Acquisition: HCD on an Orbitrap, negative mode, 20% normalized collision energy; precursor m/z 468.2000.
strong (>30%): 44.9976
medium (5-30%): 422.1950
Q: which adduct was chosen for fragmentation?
[M+HCOO]-
Enter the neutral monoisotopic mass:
423.2019
Which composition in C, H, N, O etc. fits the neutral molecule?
C21H25N7O3
Write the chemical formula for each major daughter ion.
422.1950 C21H24N7O3-
Rings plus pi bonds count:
13
Detected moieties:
methoxy, urea, benzene ring, pyrrolidine
SMILES:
COc1ccc(CNC(=O)N2CC3CN(c4ccc5nncn5n4)CC3C2)cc1OC
